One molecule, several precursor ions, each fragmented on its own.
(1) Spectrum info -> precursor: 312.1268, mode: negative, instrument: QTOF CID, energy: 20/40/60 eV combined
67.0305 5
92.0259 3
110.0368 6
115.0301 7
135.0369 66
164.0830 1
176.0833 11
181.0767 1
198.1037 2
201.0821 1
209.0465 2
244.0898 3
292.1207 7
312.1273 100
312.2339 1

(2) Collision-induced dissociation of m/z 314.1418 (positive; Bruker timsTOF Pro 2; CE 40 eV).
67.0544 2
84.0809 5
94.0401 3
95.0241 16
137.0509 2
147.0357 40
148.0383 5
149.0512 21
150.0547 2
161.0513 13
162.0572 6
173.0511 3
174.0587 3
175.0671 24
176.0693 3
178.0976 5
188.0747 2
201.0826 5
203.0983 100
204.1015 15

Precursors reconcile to 313.1341 from 312.1268 as [M-H]-; 313.1345 from 314.1418 as [M+H]+.
- Which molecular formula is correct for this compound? C16H16FN5O
- Assign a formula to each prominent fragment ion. from the [M+H]+ precursor, 203.0983 C12H12FN2+, 175.0671 C10H8FN2+, 149.0512 C8H6FN2+, 147.0357 C8H4FN2+, 95.0241 C4H3N2O+
- Report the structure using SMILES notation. N#Cc1ccc(N2CCCC(NC(=O)c3cc[nH]n3)C2)c(F)c1
